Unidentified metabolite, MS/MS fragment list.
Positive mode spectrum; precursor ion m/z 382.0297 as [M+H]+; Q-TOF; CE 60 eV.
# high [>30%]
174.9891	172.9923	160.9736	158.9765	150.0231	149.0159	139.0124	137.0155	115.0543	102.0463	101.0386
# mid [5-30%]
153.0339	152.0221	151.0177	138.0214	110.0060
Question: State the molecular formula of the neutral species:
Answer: C15H13Cl2N5OS
Question: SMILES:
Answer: O=C(Cn1nnc(-c2cccs2)n1)NCCc1ccc(Cl)cc1Cl
